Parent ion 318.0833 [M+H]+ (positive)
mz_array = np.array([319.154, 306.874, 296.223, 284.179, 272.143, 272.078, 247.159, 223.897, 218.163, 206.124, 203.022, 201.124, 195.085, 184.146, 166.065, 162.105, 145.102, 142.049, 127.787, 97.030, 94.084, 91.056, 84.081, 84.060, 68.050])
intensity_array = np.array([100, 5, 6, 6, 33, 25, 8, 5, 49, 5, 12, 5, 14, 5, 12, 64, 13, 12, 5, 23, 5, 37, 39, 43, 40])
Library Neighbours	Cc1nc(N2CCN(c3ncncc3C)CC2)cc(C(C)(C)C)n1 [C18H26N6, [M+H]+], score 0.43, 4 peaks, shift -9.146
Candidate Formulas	C11H19ClF2NO3P (+0.3 ppm), C13H19NO4S2 (+1.5 ppm), C16H10F3N3O (-5.0 ppm), C9H19NO9S (-6.4 ppm), C13H16FNO5S (+8.5 ppm); 60 CHNOPSFCl formulas within 10 ppm
Formula	C13H19NO4S2
Groups	carboxylic acid; sulfonamide; thiophene
Smiles	C=CCC(NS(=O)(=O)c1ccc(C(C)(C)C)s1)C(=O)O
Name	2-(5-tert-butylthiophene-2-sulfonamido)pent-4-enoic acid
Instrument	Bruker timsTOF Pro 2
Collision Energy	stepped 20/40/60 eV
Ccs	180.6
